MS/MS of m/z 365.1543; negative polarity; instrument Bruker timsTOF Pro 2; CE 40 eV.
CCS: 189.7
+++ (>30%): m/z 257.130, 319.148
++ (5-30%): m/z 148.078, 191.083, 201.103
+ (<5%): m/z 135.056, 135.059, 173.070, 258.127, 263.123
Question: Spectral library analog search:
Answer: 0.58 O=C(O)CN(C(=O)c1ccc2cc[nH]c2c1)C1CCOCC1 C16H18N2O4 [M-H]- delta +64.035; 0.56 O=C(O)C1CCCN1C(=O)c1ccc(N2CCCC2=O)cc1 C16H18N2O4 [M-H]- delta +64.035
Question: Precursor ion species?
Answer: [M+HCOO]-
Question: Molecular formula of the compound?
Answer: C17H24N2O2S
Question: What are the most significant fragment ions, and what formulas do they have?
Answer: 319.148 C17H23N2O2S-, 257.130 C15H17N2O2-, 201.103 C12H13N2O-
Question: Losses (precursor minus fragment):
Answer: CH2O2 (formic acid from the adduct) to 319.148
Question: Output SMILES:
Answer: CCSC1CCCC1NC(=O)c1cccc(NC(=O)CC)c1
